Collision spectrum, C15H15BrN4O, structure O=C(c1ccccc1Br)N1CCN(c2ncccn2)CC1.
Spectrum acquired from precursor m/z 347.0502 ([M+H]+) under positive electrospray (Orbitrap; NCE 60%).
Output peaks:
m/z интенсивность отнесение
94.0408 127
172.9592 51
182.9436 999 C7H4BrO+
